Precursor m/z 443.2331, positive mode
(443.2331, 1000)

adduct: [M]+
formula: C28H31N2O3+
instrument: Orbitrap ID-X
collision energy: NCE 20
